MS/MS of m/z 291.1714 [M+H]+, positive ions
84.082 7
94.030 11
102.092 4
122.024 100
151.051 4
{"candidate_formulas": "C16H22N2O3 (+3.7 ppm), C11H22F4N2O2 (+8.2 ppm), C11H20F2N6O (-8.8 ppm); 16 CHNOPSFCl formulas within 10 ppm", "formula": "C16H22N2O3", "fragments": "122.024 C6H4NO2+; 94.030 C5H4NO+; 84.082 C5H10N+", "diagnostic_ions": "84.082 = tetrahydropyridinium (piperidine type)", "name": "3-[4-(cyclopentyloxy)piperidine-1-carbonyl]pyridin-2-ol", "smiles": "O=C(c1cccnc1O)N1CCC(OC2CCCC2)CC1", "instrument": "Bruker timsTOF Pro 2", "collision_energy": "40 eV", "ccs": "172.5"}
